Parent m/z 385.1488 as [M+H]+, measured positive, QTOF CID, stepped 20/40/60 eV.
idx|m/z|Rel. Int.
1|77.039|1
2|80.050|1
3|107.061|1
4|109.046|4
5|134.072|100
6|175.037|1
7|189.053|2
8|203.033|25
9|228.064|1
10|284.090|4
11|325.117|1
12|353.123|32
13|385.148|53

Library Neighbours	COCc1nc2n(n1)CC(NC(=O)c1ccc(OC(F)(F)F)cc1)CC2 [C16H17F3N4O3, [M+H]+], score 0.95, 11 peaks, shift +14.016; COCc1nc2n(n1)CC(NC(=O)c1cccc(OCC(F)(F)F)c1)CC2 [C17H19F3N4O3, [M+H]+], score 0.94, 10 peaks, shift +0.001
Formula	C17H19F3N4O3
Neutral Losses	CH4O (methanol) to 353.123
Smiles	COCc1nc2n(n1)CC(NC(=O)c1ccc(OC(F)(F)F)c(C)c1)CC2
